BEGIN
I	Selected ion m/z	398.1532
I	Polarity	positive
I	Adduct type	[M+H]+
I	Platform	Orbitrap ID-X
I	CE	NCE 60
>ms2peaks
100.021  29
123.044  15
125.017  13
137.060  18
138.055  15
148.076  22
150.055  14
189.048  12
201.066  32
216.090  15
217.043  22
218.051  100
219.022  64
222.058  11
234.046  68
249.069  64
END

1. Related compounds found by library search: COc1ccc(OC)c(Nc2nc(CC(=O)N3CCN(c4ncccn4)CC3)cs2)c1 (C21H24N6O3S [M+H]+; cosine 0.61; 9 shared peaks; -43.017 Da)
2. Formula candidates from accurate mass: C21H23N3O3S (-0.2 ppm), C13H19N9O6 (+0.2 ppm), C29H19NO (-1.9 ppm); 63 CHNOPSFCl formulas within 5 ppm
3. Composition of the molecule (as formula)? C21H23N3O3S
4. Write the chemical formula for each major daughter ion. 234.046 C11H10N2O2S+; 219.022 C10H7N2O2S+; 218.051 C11H10N2OS+
5. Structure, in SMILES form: COc1ccc(OC)c(Nc2nc(CC(=O)Nc3cccc(C)c3C)cs2)c1
